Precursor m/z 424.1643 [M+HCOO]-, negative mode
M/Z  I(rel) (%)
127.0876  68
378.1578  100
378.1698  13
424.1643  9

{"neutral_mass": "379.1663", "candidate_formulas": "C19H26ClN3O3 (-0.5 ppm), C15H30ClF3NO2P (+1.6 ppm), C11H23FN9O3P (+4.1 ppm), C15H22ClN9O (+6.6 ppm); 73 CHNOPSFCl formulas within 10 ppm", "formula": "C19H26ClN3O3", "fragments": "378.1578 C19H25ClN3O3-; 127.0876 C6H11N2O-", "groups": "amide, urea, benzene ring, piperidine, aryl chloride", "smiles": "C1(C(N)=O)CCN(C(=O)NCC2(c3cccc(Cl)c3)CCOCC2)CC1", "instrument": "Bruker timsTOF Pro 2", "collision_energy": "20 eV", "ccs": "198.3"}
